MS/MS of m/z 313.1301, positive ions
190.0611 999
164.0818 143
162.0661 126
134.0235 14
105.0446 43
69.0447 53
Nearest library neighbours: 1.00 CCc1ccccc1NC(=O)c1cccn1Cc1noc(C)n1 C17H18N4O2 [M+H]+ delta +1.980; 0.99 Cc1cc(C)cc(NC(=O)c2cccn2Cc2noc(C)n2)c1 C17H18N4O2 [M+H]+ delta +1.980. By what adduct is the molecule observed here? [M+H]+. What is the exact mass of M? 312.1222. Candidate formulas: C8H18ClFN8O2 (+0.9 ppm), C10H22Cl2N6O (-1.3 ppm), C16H16N4O3 (+1.9 ppm); 20 CHNOPSFCl formulas within 5 ppm. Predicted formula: C16H16N4O3. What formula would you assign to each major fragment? 190.0611 C9H8N3O2+; 164.0818 C8H10N3O+; 162.0661 C8H8N3O+; 105.0446 C6H5N2+; 69.0447 C3H5N2+. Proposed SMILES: COc1ccc(NC(=O)c2cccn2Cc2noc(C)n2)cc1. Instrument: Orbitrap ID-X. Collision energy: 20% (normalized).
